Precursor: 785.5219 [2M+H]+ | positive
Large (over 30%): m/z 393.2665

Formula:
C24H32N4O
Exercise: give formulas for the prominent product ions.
393.2665 C24H33N4O+
Instrument:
Bruker timsTOF Pro 2
CE:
20 eV
Collision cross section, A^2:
280.7
